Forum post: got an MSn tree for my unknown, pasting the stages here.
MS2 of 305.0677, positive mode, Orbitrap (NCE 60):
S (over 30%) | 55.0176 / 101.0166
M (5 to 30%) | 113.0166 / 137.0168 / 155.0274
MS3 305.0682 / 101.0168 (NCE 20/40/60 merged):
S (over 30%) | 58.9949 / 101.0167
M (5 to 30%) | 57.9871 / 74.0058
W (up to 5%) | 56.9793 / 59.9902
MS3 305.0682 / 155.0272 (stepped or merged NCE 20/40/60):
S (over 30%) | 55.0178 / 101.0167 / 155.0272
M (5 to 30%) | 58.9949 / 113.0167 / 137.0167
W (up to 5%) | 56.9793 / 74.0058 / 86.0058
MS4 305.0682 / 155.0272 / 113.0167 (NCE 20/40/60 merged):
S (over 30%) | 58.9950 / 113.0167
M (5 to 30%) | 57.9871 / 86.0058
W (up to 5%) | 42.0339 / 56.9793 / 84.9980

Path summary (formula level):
C11H12F3N4OS+, minus C8H7F3N2O gives C3H5N2S+
C11H12F3N4OS+, minus C5H5F3N2 gives C6H7N2OS+, minus C2H2O gives C4H5N2S+
adduct	[M+H]+
formula	C11H11F3N4OS
smiles	Cc1cc(C(F)(F)F)nn1CCC(=O)Nc1nccs1
